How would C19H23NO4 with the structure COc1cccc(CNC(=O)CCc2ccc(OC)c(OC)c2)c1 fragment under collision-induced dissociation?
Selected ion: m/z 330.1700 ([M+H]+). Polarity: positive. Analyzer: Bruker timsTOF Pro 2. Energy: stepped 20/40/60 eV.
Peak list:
strong (>30%): 121.065 151.076
medium (5-30%): 77.039 78.046 91.054 107.049 138.092
weak (<5%): 205.086
CCS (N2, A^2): 182.3
